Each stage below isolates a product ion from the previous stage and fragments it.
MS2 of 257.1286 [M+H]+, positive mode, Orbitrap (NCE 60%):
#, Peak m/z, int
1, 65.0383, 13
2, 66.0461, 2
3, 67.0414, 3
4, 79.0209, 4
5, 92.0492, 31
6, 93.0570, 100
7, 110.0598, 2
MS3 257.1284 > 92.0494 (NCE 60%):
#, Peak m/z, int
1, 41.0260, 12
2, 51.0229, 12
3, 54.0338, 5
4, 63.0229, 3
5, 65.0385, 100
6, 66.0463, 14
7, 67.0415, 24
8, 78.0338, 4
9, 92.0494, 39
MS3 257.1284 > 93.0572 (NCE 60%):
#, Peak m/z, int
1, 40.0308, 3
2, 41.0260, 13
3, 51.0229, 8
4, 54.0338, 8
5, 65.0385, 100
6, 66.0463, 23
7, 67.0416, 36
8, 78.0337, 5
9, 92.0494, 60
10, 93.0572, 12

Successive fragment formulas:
C15H17N2O2+ -(C9H11NO2)-> C6H6N+
C15H17N2O2+ -(C9H10NO2)-> C6H7N+
formula: C15H16N2O2
smiles: CCC(=O)Nc1cccc(OCc2cccnc2)c1
